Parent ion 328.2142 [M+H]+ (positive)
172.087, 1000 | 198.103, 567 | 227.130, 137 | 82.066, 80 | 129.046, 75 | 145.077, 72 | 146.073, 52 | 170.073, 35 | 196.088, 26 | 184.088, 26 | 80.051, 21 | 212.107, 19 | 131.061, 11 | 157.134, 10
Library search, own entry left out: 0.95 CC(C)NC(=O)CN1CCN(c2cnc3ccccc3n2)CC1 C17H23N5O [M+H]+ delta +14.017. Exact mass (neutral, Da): 327.2059. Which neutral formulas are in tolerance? C18H25N5O (+3.1 ppm), C14H30FNO6 (+3.7 ppm), C13H31FN3O3P (-5.4 ppm), C14H31ClFN3O2 (-6.0 ppm), C13H25F4N5 (+7.1 ppm); 16 CHNOPSFCl formulas within 10 ppm. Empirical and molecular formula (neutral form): C18H25N5O. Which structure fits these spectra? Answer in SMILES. CCC(C)NC(=O)CN1CCN(c2cnc3ccccc3n2)CC1. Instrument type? Bruker timsTOF Pro 2. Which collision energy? 40 eV. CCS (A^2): 187.9.
